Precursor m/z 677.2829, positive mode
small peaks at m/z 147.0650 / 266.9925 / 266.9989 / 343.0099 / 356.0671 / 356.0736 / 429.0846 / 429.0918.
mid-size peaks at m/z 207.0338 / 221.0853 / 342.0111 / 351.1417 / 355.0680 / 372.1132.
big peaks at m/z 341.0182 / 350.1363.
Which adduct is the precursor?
[2M+Na]+
Formula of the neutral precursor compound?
C19H21NO4
SMILES:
CC1(C(=O)O)CCN(C(=O)CCc2ccc(-c3ccccc3)o2)C1
Instrument:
Bruker timsTOF Pro 2
Collision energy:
40 eV
Collision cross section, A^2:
240.2
